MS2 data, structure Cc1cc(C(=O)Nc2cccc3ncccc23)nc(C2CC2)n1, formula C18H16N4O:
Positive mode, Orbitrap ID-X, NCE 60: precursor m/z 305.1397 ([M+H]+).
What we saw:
68.0491=66 / 135.0914=417 C8H11N2+ / 171.0553=999 C10H7N2O+
